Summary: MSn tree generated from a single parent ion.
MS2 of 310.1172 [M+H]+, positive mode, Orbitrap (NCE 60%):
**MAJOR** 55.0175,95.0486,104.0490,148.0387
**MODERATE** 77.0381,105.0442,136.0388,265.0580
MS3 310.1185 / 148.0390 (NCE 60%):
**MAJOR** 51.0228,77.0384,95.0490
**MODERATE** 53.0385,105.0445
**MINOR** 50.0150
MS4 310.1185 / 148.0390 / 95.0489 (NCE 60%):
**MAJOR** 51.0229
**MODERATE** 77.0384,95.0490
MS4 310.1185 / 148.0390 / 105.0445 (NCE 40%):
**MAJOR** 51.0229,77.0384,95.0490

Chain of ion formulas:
C17H16N3O3+, minus C9H10N2O gives C8H6NO2+
- MolecularFormula: C17H15N3O3
- Output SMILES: O=C(CCn1c(=O)oc2ccccc21)NN=Cc1ccccc1
